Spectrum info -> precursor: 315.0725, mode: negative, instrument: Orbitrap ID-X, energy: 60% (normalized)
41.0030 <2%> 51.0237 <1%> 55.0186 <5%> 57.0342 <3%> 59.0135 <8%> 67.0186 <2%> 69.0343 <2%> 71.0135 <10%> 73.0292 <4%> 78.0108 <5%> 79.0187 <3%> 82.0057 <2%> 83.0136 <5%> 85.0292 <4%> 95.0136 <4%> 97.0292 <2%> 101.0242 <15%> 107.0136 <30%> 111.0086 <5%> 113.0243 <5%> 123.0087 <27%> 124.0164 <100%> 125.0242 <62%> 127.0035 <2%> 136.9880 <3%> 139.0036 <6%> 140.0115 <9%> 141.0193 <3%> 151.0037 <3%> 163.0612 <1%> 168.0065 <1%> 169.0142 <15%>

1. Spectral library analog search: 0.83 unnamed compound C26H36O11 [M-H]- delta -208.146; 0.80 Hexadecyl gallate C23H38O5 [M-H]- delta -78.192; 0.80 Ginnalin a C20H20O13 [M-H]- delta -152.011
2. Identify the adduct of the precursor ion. [M-H]-
3. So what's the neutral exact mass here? 316.0794
4. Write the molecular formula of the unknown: C13H16O9
5. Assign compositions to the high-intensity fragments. 125.0242 C6H5O3-; 124.0164 C6H4O3-; 107.0136 C6H3O2-
6. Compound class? Benzoic acids and derivatives
7. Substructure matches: ester, phenol, alcohol, benzene ring
8. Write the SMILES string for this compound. C1(O)C(OC(=O)c2cc(O)c(O)c(O)c2)COC(CO)C1O
9. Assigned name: Ginnalin C
10. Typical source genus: Acer
